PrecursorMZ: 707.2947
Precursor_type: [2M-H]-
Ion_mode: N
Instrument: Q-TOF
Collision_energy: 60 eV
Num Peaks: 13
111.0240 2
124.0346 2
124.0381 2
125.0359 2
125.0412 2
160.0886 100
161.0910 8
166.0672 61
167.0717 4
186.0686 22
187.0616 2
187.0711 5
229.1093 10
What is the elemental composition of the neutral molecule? C19H19FN4O2
Parent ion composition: C38H37F2N8O4-
Peak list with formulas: 229.1093 C12H13N4O-, 166.0672 C9H9FNO-
Structure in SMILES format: Cc1cccc2[nH]c(CNC(=O)N3CCOc4cc(F)ccc4C3)nc12
Name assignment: 8-fluoro-N-[(4-methyl-1H-1,3-benzodiazol-2-yl)methyl]-2,3,4,5-tetrahydro-1,4-benzoxazepine-4-carboxamide
